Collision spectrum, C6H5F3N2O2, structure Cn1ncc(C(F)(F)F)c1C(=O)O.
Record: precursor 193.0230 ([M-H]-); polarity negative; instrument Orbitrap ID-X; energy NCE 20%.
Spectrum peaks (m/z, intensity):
Large, > 30 %: 122.0219 149.0327
Medium, 5–30 %: 102.0156
